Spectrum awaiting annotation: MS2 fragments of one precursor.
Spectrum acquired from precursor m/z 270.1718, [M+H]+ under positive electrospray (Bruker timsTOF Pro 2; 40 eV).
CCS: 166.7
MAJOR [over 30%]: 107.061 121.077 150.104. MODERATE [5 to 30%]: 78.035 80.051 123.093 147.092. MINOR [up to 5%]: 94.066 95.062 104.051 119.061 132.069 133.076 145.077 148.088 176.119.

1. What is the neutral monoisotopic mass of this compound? 269.1640
2. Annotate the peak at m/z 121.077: C7H9N2+
3. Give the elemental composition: C15H19N5
4. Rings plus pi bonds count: 9
5. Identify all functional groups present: aniline nitrogen; pyridine; piperazine
6. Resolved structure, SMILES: Cc1cnc(C)c(N2CCN(c3ccccn3)CC2)n1
